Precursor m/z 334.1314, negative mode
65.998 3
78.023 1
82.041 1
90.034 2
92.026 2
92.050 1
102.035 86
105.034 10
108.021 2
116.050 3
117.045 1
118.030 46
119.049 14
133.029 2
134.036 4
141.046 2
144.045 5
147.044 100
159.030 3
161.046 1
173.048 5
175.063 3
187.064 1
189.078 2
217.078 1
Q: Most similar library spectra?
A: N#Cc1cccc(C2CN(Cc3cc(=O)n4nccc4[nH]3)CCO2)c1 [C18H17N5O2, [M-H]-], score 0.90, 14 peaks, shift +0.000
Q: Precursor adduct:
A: [M-H]-
Q: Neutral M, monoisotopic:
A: 335.1382
Q: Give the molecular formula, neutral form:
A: C18H17N5O2
Q: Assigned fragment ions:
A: 173.048 C8H5N4O-, 144.045 C9H6NO-, 119.049 C8H7O-, 105.034 C7H5O-, 102.035 C7H4N-
Q: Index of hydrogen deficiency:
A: 13
Q: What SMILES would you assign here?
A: N#Cc1ccc(C2CN(Cc3cc(=O)n4nccc4[nH]3)CCO2)cc1
Q: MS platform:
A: Bruker timsTOF Pro 2
Q: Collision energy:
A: 60 eV
Q: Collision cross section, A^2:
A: 185.3
